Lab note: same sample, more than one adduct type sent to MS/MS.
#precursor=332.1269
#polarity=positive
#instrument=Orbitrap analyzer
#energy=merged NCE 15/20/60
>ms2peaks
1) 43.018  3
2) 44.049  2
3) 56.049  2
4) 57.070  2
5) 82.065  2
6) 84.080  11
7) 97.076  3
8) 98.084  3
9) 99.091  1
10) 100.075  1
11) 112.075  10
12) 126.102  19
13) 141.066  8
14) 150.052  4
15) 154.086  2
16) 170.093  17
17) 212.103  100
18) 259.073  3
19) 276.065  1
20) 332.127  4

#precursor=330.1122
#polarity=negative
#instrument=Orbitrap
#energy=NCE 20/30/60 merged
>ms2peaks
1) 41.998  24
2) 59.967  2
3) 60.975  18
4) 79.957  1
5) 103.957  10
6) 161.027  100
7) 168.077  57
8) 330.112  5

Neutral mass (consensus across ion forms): 331.1196 from 332.1269 as [M+H]+, 331.1195 from 330.1122 as [M-H]-
- Neutral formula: C13H21N3O5S
- Fragment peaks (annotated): from the [M+H]+ precursor, 212.103 C9H14N3O3+; 170.093 C7H12N3O2+; 126.102 C6H12N3+; 112.075 C6H10NO+; 84.080 C5H10N+
- Deduced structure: CC(C)(C)S(=O)(=O)CC(=O)N1CCCC(c2n[nH]c(=O)o2)C1
